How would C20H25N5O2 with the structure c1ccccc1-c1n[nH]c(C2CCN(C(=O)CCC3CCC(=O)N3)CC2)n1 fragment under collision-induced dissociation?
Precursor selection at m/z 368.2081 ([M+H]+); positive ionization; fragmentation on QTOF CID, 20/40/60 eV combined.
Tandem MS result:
140.0711 : 250, 172.0875 : 52, 186.1030 : 44, 212.1190 : 104, 227.1300 : 173, 229.1453 : 999, 350.1981 : 146, 368.2086 : 544
Collision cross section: 185.7
